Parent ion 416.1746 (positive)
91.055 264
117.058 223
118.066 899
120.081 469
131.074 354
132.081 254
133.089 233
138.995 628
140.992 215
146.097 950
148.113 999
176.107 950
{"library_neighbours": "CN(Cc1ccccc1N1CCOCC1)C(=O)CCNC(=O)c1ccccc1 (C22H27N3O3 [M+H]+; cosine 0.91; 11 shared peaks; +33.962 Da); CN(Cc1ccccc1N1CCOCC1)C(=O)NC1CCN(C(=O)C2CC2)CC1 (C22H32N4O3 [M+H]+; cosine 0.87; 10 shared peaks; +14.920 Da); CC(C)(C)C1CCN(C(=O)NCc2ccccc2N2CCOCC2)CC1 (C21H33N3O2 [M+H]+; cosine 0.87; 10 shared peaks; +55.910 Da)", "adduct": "[M+H]+", "candidate_formulas": "C23H21F4N3 (+0.4 ppm), C22H26ClN3O3 (+2.5 ppm), C28H21N3O (-2.7 ppm), C15H28F6NO3P (-9.1 ppm); 127 CHNOPSFCl formulas within 10 ppm", "formula": "C22H26ClN3O3", "fragments": "176.107 C11H14NO+; 148.113 C10H14N+; 146.097 C10H12N+; 138.995 C7H4ClO+; 131.074 C9H9N+; 120.081 C8H10N+; 118.066 C8H8N+; 91.055 C7H7+", "diagnostic_ions": "91.055 = benzyl/tropylium", "rdbe": "11", "smiles": "CN(Cc1ccccc1N1CCOCC1)C(=O)CCNC(=O)c1ccc(Cl)cc1", "name": "3-[(4-chlorophenyl)formamido]-N-methyl-N-{[2-(morpholin-4-yl)phenyl]methyl}propanamide", "instrument": "Bruker timsTOF Pro 2", "collision_energy": "60 eV", "ccs": "192.0"}
